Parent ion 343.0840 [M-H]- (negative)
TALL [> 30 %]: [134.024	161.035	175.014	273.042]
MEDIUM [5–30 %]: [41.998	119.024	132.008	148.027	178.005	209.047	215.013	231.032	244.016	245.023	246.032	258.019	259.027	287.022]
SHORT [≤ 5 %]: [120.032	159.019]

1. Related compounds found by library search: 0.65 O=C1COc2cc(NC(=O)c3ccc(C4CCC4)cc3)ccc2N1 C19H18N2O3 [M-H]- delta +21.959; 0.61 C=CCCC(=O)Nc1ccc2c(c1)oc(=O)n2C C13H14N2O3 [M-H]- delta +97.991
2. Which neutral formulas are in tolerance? C13H26Cl2N2S2 (-0.5 ppm), C13H17ClF4N2O2 (-0.6 ppm), C18H17ClN2O3 (-4.3 ppm), C15H20O7S (-4.9 ppm); 47 CHNOPSFCl formulas within 5 ppm
3. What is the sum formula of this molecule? C18H17ClN2O3
4. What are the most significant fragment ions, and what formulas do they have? 273.042 C14H10ClN2O2-, 175.014 C8H3N2O3-, 161.035 C8H5N2O2-
5. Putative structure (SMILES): CC1(C)COc2cc(NC(=O)c3cccc(Cl)c3)ccc2NC1=O
6. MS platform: Orbitrap ID-X
7. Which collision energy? NCE 60
